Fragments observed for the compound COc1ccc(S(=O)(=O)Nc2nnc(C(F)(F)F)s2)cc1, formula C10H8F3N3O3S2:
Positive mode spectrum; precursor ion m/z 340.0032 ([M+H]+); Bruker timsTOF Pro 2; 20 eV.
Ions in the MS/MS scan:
strong (>30%): 171.011 [C7H7O3S+]
medium (5-30%): 107.050 123.045
weak (<5%): 77.039 [C6H5+] 135.058 173.008
